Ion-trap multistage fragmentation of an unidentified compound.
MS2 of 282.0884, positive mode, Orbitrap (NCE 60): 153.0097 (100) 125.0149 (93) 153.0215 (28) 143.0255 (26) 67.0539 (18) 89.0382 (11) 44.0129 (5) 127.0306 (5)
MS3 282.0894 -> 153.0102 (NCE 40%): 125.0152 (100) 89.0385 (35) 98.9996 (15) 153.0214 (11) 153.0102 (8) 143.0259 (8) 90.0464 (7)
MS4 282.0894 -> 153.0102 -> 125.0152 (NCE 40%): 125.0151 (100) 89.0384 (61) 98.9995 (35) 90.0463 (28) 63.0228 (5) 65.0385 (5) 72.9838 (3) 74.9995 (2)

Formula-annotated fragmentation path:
C14H17ClNO3+ -(C6H11NO2)-> C8H6ClO+ -(CO)-> C7H6Cl+
1. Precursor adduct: [M+H]+
2. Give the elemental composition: C14H16ClNO3
3. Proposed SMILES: C(=O)(NC1CCC(C(=O)O)C1)c1ccc(C)c(Cl)c1
